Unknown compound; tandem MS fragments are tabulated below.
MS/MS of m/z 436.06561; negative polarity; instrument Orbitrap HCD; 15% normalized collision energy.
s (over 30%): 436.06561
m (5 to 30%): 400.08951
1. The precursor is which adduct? [M+Cl]-
2. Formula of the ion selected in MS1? C20H20Cl2N3O2S-
3. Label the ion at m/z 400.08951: C20H19ClN3O2S-
4. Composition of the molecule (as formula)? C20H20ClN3O2S
5. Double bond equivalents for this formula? 12
6. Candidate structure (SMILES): O=C(NCCn1cnc2ccsc2c1=O)C1(c2ccc(Cl)cc2)CCCC1
